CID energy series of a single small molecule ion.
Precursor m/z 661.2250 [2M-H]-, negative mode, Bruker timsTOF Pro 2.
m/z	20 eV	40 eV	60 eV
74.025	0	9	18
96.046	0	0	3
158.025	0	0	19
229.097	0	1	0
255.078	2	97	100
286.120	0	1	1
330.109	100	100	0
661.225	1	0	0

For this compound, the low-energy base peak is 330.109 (C16H16N3O5-) and the high-energy base peak is 255.078 (C14H11N2O3-).
Fragments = 330.109 C16H16N3O5-; 255.078 C14H11N2O3-; 158.025 C9H4NO2-; 74.025 C2H4NO2-
Formula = C16H17N3O5
Smiles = Cc1nc(C)c(C(=O)Nc2ccc(CC(=O)NCC(=O)O)cc2)o1
